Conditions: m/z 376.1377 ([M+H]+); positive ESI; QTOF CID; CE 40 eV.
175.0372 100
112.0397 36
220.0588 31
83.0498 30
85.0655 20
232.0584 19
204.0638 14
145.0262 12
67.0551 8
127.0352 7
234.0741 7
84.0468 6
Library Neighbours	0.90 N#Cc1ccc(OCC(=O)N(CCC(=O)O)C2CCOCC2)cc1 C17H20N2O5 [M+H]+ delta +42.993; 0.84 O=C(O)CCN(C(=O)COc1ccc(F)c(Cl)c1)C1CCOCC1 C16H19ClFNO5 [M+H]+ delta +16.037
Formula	C17H20F3NO5
Precursor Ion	C17H21F3NO5+
Smiles	C(=O)(COc1cccc(C(F)(F)F)c1)N(CCC(=O)O)C1CCOCC1
